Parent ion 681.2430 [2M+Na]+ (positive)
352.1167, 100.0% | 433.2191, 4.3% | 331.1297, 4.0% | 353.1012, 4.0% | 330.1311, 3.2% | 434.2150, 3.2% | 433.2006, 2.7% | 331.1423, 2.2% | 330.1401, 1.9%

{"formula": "C19H15N5O", "fragments": "352.1167 C19H15N5NaO+", "instrument": "Bruker timsTOF Pro 2", "collision_energy": "20 eV", "ccs": "258.0"}
